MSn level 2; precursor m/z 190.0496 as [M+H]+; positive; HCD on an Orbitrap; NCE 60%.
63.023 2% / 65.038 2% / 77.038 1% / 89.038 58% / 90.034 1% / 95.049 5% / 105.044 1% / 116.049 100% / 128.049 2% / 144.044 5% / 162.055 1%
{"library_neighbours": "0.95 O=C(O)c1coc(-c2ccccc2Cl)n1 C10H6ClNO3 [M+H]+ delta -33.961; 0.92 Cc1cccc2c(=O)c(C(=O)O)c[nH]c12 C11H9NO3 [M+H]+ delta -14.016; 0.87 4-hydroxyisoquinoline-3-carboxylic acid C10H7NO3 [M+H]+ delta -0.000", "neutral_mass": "189.0426", "formula": "C10H7NO3", "neutral_losses": "CH2O2 (formic acid (or H2O + CO)) to 144.044", "smiles": "O=C(O)c1coc(-c2ccccc2)n1"}
